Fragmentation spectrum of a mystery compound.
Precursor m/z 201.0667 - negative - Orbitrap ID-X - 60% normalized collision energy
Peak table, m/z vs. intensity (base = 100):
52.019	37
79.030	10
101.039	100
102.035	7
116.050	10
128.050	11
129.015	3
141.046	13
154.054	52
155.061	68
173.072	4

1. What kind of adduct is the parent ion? [M-H]-
2. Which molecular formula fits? C11H10N2O2
3. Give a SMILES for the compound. O=C(O)Cn1ccc(-c2ccccc2)n1
